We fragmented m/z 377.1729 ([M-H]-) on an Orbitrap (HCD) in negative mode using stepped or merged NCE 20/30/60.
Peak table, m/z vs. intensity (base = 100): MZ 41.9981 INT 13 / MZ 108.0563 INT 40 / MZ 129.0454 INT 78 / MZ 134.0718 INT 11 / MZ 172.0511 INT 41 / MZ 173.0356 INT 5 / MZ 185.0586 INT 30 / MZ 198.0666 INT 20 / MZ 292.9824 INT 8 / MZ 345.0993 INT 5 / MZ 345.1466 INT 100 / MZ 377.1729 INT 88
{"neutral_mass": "378.1804", "formula": "C20H22N6O2", "rdbe": "13", "smiles": "N(CC1CC(OC)CN1c1cc(C)ncn1)C(=O)c1cnc2cnccc2c1"}
